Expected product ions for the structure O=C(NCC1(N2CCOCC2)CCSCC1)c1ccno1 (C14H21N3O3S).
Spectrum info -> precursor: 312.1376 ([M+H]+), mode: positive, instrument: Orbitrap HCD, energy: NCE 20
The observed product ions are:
Moderate (5–30 %) at m/z 113.042 [C6H9S+] 122.060 [C7H8NO+].
Major (> 30 %) at m/z 88.076 [C4H10NO+] 225.069 [C10H13N2O2S+] 312.137 [C14H22N3O3S+].
